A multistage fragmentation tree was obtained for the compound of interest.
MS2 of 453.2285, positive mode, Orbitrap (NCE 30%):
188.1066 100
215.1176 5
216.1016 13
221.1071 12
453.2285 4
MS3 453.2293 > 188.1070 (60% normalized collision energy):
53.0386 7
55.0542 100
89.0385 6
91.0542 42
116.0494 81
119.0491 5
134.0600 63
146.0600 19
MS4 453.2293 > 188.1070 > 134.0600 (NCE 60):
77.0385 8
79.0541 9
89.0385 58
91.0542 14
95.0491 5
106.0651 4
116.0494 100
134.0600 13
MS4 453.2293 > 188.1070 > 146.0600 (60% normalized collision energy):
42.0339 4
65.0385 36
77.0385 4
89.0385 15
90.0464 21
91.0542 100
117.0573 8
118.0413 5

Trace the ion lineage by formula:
C28H29N4O2+ -(C16H15N3O)-> C12H14NO+ -(C4H6)-> C8H8NO+
C28H29N4O2+ -(C16H15N3O)-> C12H14NO+ -(C3H6)-> C9H8NO+
{"adduct": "[M+H]+", "formula": "C28H28N4O2", "smiles": "CC(C)C(C(=O)NC(Cc1ccccc1)c1nc2ccccc2[nH]1)N1Cc2ccccc2C1=O"}
